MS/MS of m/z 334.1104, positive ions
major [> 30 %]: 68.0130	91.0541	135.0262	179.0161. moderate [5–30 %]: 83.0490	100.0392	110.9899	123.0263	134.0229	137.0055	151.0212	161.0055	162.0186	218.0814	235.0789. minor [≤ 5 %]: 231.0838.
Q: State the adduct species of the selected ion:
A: [M+H]+
Q: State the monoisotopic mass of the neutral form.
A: 333.1035
Q: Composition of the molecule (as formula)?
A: C17H19NO4S
Q: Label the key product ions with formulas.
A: 179.0161 C9H7O2S+, 135.0262 C8H7S+, 100.0392 C4H6NO2+, 91.0541 C7H7+, 68.0130 C3H2NO+
Q: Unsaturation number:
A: 9
Q: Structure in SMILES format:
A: COC(=O)C1=C(N)OC2=C(C(=O)CC(C)(C)C2)C1c1cccs1
Q: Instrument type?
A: Orbitrap ID-X
Q: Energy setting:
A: NCE 60
